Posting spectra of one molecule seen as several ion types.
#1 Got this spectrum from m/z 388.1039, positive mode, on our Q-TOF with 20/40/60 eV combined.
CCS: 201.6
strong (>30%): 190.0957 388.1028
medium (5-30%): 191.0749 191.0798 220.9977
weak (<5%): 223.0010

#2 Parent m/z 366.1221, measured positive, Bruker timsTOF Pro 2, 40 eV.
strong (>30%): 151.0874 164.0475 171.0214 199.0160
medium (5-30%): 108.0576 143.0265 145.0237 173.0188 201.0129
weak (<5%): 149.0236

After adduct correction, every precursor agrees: 365.1147 from 388.1039 as [M+Na]+, 365.1148 from 366.1221 as [M+H]+.
formula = C17H20ClN3O4
fragments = from the [M+H]+ precursor, 199.0160 C9H8ClO3+, 171.0214 C8H8ClO2+, 151.0874 C8H11N2O+, 149.0236 C8H5O3+, 143.0265 C7H8ClO+
name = 2-(3-chloro-4-methoxyphenyl)-2-{[1-methyl-5-(propan-2-yl)-1H-pyrazol-3-yl]formamido}acetic acid
smiles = COc1ccc(C(NC(=O)c2cc(C(C)C)n(C)n2)C(=O)O)cc1Cl
